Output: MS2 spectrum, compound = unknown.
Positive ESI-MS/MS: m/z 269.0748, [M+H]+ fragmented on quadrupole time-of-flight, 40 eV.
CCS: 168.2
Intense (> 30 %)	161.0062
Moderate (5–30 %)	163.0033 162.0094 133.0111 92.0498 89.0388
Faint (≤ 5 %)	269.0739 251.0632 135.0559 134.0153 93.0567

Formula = C15H12N2OS
Smiles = O=C(NCc1cccnc1)c1csc2ccccc12
Name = N-[(pyridin-3-yl)methyl]-1-benzothiophene-3-carboxamide
